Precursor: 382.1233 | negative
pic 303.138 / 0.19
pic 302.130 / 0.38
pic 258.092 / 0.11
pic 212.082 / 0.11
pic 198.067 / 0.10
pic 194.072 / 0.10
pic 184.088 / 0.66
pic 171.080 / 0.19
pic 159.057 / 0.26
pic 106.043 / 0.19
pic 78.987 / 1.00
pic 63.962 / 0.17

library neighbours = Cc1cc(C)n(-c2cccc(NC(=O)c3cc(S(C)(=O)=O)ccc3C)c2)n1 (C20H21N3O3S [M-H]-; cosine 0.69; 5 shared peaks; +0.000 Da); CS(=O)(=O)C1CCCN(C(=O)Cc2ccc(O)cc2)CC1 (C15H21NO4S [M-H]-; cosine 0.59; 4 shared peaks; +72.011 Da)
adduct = [M-H]-
candidate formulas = C20H21N3O3S (+0.6 ppm), C13H27ClN5O2PS (-1.5 ppm), C17H22FN3O4S (-2.4 ppm); 114 CHNOPSFCl formulas within 10 ppm
formula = C20H21N3O3S
groups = amide; sulfone; benzene ring; pyrazole
smiles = O=S(C)(=O)c1cc(C(=O)Nc2cc(-c3ccccc3C)nn2C)ccc1C
name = 3-methanesulfonyl-4-methyl-N-[1-methyl-3-(2-methylphenyl)-1H-pyrazol-5-yl]benzamide
instrument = Bruker timsTOF Pro 2
collision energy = 60 eV
ccs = 201.6
